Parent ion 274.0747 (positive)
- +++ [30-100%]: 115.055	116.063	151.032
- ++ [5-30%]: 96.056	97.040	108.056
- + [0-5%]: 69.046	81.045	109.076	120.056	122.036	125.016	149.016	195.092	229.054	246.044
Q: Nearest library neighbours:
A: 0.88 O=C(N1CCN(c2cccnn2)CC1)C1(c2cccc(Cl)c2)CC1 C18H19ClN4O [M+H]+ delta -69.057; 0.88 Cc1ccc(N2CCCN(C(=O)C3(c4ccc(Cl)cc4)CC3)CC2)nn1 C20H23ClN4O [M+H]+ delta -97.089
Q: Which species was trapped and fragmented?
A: [M+H]+
Q: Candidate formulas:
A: C14H12ClN3O (+2.0 ppm), C12H8FN5O2 (+4.5 ppm), C9H12ClF4N3 (+6.7 ppm); 32 CHNOPSFCl formulas within 10 ppm
Q: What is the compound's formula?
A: C14H12ClN3O
Q: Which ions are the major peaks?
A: 151.032 C9H8Cl+; 116.063 C9H8+; 115.055 C9H7+; 108.056 C5H6N3+; 96.056 C4H6N3+
Q: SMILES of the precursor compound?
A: O=C(Nc1cnccn1)C1(c2cccc(Cl)c2)CC1
Q: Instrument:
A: Bruker timsTOF Pro 2
Q: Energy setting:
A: 40 eV
Q: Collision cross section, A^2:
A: 169.4
